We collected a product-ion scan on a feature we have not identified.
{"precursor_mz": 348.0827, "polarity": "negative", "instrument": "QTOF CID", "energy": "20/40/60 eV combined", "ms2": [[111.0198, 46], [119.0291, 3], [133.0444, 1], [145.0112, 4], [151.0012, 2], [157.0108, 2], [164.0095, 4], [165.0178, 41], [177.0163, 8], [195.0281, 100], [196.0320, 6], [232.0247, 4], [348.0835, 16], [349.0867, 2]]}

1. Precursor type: [M-H]-
2. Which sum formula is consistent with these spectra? C16H16FN3O3S
3. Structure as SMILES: C(OC)c1c(C(=O)NC(C)c2nc(C)no2)sc2cccc(F)c12
